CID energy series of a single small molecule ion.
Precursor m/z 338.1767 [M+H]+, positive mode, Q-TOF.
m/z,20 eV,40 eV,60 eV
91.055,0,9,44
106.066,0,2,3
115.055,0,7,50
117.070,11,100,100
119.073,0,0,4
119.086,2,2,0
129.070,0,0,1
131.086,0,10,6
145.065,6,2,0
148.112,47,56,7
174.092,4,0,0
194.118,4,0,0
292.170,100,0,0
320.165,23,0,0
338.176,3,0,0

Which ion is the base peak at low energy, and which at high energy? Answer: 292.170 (C20H22NO+) and 117.070 (C9H9+), respectively.
- Major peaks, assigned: 320.165 C21H22NO2+; 292.170 C20H22NO+; 148.112 C10H14N+; 117.070 C9H9+; 115.055 C9H7+; 91.055 C7H7+
- Identify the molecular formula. C21H23NO3
- Write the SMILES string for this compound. CCC(CNC(=O)C1Cc2ccccc2C1)(C(=O)O)c1ccccc1
